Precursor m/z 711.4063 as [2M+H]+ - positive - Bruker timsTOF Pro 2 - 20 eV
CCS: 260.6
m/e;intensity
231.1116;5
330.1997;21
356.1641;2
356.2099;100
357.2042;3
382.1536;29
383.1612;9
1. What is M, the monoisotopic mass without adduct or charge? 355.2008
2. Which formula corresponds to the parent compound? C19H25N5O2
3. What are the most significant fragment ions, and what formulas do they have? 356.2099 C19H26N5O2+, 231.1116 C13H15N2O2+
4. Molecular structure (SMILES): c1ccccc1C(=O)NC1CCN(C(=O)Nc2cnn(C(C)C)c2)CC1
